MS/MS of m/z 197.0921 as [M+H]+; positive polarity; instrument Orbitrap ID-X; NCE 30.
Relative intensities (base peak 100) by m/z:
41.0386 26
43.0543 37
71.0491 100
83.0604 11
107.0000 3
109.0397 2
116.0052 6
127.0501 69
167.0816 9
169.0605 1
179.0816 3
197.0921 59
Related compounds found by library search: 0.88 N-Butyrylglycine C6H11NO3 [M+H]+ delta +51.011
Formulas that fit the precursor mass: C9H12N2O3 (+0.2 ppm), C7H14F2N2S (+1.3 ppm)
Molecular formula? C9H12N2O3
Predicted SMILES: Cc1nn(C2CCOC2)cc1C(=O)O
